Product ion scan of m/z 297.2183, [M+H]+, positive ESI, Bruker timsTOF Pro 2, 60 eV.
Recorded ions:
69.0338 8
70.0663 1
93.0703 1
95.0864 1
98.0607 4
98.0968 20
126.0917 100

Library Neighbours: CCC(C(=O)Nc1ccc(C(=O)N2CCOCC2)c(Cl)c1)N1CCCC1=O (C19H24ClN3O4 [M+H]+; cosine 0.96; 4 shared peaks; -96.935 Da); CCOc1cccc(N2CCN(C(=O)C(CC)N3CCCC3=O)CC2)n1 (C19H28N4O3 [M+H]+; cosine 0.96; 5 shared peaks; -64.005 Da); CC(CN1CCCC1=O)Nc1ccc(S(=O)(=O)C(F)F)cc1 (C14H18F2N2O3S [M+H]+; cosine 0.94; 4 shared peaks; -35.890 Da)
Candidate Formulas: C13H29FN2O4 (-0.4 ppm), C16H28N2O3 (+3.5 ppm), C14H30F2N2S (+4.2 ppm), C11H29ClN6O (+6.4 ppm), C11H26F2N6O (-8.8 ppm); 11 CHNOPSFCl formulas within 10 ppm
Formula: C16H28N2O3
Fragments: 126.0917 C7H12NO+, 98.0968 C6H12N+, 98.0607 C5H8NO+, 69.0338 C4H5O+
Groups: amide; lactam; methoxy
Smiles: C1CCN(C(CC)C(=O)NC2CC(C)(OC)C2(C)C)C1=O
